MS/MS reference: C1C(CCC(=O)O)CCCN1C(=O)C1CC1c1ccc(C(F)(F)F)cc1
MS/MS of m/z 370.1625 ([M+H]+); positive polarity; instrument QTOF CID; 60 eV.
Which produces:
1) mz 195.0419 rel 100
2) mz 165.0513 rel 94
3) mz 193.0468 rel 70
4) mz 127.0552 rel 69
5) mz 96.0816 rel 66
6) mz 144.0583 rel 60
7) mz 145.0456 rel 25
8) mz 116.0630 rel 21
CCS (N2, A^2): 188.9
